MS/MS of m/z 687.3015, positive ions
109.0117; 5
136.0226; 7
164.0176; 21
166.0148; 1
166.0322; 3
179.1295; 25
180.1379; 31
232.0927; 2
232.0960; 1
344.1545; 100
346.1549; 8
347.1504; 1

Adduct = [2M+H]+
Neutral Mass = 343.1467
Formula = C17H21N5OS
Fragments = 344.1545 C17H22N5OS+; 179.1295 C9H15N4+; 166.0322 C8H8NOS+; 164.0176 C8H6NOS+; 136.0226 C7H6NS+
Smiles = CC(C)(C)c1nnc2n1CCN(Cc1coc(-c3cccs3)n1)C2
Instrument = Bruker timsTOF Pro 2
Collision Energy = 60 eV
Ccs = 255.9
